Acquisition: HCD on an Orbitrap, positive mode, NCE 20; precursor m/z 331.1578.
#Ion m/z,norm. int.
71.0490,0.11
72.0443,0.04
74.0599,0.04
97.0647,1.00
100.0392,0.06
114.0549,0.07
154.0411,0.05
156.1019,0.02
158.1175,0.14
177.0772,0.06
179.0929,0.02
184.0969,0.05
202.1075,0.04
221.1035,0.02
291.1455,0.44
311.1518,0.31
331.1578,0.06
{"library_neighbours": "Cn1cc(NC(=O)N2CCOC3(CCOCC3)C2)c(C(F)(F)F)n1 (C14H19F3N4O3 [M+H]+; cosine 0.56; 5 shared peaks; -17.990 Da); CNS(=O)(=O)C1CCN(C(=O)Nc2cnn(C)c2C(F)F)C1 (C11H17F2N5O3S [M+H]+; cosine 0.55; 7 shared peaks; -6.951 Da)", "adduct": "[M+H]+", "neutral_mass": "330.1503", "formula": "C14H20F2N4O3", "precursor_ion": "C14H21F2N4O3+", "fragments": "311.1518 C14H20FN4O3+; 291.1455 C14H19N4O3+; 158.1175 C8H16NO2+; 97.0647 C6H9O+; 71.0490 C4H7O+", "smiles": "Cn1ncc(NC(=O)N2CCOC(C3CCCO3)C2)c1C(F)F"}
